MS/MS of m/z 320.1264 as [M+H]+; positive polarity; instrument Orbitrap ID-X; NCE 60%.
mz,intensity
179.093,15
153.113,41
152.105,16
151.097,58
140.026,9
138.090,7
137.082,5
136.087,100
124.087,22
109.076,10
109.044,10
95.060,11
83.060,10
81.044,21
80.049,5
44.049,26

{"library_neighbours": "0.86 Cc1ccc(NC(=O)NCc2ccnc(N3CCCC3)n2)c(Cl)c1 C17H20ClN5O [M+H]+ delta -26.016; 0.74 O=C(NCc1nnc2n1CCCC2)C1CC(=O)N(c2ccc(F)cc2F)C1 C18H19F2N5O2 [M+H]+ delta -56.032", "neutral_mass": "319.1200", "formula": "C15H18ClN5O", "precursor_ion": "C15H19ClN5O+", "groups": "urea, benzene ring, pyrimidine, aryl chloride", "smiles": "Cc1ccc(NC(=O)NCc2ccnc(N(C)C)n2)cc1Cl"}
